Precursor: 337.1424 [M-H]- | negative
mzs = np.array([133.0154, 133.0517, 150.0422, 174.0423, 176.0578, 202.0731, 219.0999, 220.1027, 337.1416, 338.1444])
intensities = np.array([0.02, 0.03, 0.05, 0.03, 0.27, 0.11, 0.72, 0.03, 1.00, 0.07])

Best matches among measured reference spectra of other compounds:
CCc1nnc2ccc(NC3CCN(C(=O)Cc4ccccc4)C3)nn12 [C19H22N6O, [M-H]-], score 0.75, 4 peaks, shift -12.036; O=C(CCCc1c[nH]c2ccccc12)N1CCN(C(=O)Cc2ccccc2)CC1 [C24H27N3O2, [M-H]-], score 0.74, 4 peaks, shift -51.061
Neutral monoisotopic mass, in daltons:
338.1491
Elemental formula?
C17H18N6O2
Precursor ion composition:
C17H17N6O2-
Which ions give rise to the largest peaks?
219.0999 C9H11N6O-; 202.0731 C9H8N5O-; 176.0578 C7H6N5O-
Precursor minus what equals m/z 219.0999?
C8H6O
In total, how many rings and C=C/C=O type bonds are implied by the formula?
12
Please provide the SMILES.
c1n[nH]c2[nH]c(N3CCN(C(=O)Cc4ccccc4)CC3)nc(=O)c12
MS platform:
Bruker timsTOF Pro 2
CE:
stepped 20/40/60 eV
Collision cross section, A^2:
189.9
